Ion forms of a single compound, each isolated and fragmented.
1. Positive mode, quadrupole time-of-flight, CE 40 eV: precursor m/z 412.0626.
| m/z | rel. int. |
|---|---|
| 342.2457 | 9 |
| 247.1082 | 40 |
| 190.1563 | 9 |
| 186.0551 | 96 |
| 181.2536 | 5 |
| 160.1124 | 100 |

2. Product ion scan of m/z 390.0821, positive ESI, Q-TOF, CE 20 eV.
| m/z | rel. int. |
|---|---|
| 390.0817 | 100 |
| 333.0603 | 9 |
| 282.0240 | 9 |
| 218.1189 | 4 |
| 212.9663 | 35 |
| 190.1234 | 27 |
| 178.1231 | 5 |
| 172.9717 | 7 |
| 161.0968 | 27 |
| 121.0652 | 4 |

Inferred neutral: 389.0734 from 412.0626 as [M+Na]+; 389.0748 from 390.0821 as [M+H]+
Chemical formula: C18H20BrN3O2. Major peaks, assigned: from the [M+H]+ precursor, 282.0240 C11H13BrN3O+; 212.9663 C7H6BrN2O+; 190.1234 C12H16NO+; 172.9717 C5H6BrN2+; 161.0968 C11H13O+. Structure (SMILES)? COc1ccc(C2CCCN2CC(=O)Nc2ccc(Br)cn2)cc1.
